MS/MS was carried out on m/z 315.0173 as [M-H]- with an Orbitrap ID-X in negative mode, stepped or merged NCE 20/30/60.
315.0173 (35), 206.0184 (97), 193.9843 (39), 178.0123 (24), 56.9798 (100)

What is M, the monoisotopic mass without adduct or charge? 316.0253. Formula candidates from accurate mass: C9H10ClN6O3P (+1.7 ppm), C14H9FN4S2 (-2.2 ppm), C8H8F4N4O3S (-2.4 ppm), C9H18ClN2O2PS2 (+3.1 ppm), C10H12ClF3N2O2S (-4.5 ppm); 43 CHNOPSFCl formulas within 5 ppm. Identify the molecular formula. C14H9FN4S2. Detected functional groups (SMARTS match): thioether; benzene ring; thiophene; aryl fluoride. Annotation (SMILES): Fc1ccc(-c2nnc3n2N=C(c2cccs2)CS3)cc1.
